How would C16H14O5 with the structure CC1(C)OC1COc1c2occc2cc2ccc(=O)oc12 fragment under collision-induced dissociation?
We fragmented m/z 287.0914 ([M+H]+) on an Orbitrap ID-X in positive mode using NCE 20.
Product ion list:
STRONG, over 30%: 203.0336 | MEDIUM, 5 to 30%: 67.0538, 85.0644, 201.0180, 269.0811 | WEAK, up to 5%: 227.0702, 243.0654, 287.0919
